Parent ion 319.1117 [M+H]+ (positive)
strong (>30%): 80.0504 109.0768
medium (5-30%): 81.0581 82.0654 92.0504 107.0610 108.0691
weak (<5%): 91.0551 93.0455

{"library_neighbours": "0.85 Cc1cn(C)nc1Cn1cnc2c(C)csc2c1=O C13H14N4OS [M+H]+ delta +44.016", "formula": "C16H18N2O3S", "diagnostic_ions": "91.0551 = benzyl/tropylium", "smiles": "Cc1cncc(NS(=O)(=O)c2cccc3c2OC(C)(C)C3)c1", "instrument": "Bruker timsTOF Pro 2", "collision_energy": "60 eV", "ccs": "174.9"}
